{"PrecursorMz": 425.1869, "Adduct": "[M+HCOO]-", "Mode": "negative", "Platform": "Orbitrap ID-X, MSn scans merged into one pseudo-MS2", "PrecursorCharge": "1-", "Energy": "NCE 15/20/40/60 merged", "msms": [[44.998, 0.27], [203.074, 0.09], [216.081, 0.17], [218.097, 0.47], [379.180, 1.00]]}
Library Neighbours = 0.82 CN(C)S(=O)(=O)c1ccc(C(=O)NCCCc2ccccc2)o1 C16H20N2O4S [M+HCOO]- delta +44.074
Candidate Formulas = C26H24N2O (-0.4 ppm), C18H34ClO4P (+1.0 ppm), C13H29ClN8OS (+3.5 ppm), C24H29O2P (-4.8 ppm); 32 CHNOPSFCl formulas within 5 ppm
Formula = C26H24N2O
Fragments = 379.180 C26H23N2O-; 218.097 C16H12N-; 216.081 C16H10N-; 203.074 C15H9N-
Rdbe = 16
Smiles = c1cccc(C(CC)NC(=O)c2c(C)c(-c3ccccc3)nc3ccccc23)c1
